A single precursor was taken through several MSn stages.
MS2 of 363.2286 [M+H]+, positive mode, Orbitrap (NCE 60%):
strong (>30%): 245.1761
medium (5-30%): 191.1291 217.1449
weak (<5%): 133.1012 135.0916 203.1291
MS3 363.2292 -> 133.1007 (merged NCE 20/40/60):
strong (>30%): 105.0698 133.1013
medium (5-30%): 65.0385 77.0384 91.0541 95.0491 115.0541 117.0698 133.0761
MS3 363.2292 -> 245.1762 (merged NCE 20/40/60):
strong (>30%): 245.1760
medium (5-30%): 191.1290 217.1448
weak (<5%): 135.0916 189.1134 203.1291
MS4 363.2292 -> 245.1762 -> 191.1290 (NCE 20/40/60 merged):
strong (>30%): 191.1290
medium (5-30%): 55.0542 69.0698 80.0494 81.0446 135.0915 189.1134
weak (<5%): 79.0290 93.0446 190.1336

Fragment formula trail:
C21H27N6+ -(C7H6N2)-> C14H21N4+ -(C4H6)-> C10H15N4+
Q: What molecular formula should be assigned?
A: C21H26N6
Q: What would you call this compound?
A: 1-({1-[6-(piperidin-1-yl)pyrimidin-4-yl]pyrrolidin-2-yl}methyl)-1H-1,3-benzodiazole
Q: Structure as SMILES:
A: c1ccc2c(c1)ncn2CC1CCCN1c1cc(N2CCCCC2)ncn1
